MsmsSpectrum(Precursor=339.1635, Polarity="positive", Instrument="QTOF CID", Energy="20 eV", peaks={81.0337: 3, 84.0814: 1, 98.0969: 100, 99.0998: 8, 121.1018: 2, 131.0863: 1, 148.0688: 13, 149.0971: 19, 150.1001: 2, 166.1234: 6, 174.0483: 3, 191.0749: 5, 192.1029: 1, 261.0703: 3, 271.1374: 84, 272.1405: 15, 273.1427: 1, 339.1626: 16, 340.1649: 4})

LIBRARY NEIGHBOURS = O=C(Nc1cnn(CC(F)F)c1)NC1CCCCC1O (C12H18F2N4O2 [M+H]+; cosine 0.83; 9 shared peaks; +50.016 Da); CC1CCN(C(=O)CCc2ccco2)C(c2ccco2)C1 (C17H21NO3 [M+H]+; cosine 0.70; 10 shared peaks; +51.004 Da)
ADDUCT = [M+H]+
CANDIDATE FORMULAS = C18H24ClFN2O (+0.3 ppm), C16H20F2N4O2 (+2.3 ppm), C14H25F2N2O3P (-2.5 ppm); 45 CHNOPSFCl formulas within 10 ppm
FORMULA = C16H20F2N4O2
FRAGMENTS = 271.1374 C12H17F2N4O+; 191.0749 C6H9F2N4O+; 148.0688 C5H8F2N3+; 98.0969 C6H12N+; 81.0337 C5H5O+
SMILES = O=C(Nc1cnn(CC(F)F)c1)N1CCCCCC1c1ccco1
